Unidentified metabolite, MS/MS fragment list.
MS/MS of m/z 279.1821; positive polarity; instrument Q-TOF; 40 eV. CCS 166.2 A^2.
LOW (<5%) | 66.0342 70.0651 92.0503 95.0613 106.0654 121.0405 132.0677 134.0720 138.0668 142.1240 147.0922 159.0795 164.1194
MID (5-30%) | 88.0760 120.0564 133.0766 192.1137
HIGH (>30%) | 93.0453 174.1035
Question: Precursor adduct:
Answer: [M+H]+
Question: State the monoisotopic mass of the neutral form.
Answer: 278.1743
Question: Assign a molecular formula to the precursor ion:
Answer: C14H23N4O2+
Question: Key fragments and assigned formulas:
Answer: 174.1035 C10H12N3+, 120.0564 C6H6N3+, 93.0453 C5H5N2+
Question: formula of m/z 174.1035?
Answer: C10H12N3+
Question: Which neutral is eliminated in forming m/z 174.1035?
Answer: C4H11NO2
Question: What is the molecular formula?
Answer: C14H22N4O2
Question: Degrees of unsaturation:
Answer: 6
Question: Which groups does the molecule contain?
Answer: amide; tertiary amine; morpholine; pyrimidine
Question: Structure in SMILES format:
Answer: Cc1nccc(C(=O)NCC(C)(C)N2CCOCC2)n1
